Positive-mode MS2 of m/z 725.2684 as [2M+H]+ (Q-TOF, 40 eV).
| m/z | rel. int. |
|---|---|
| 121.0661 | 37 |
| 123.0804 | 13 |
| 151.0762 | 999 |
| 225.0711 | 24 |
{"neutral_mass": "362.1300", "precursor_ion": "C36H45N4O8S2+", "fragments": "151.0762 C9H11O2+; 121.0661 C8H9O+", "formula": "C18H22N2O4S", "rdbe": "9", "groups": "methoxy, aniline nitrogen, sulfonamide, benzene ring", "smiles": "COc1ccc(OC)c(CNc2cccc(S(=O)(=O)NC3CC3)c2)c1"}
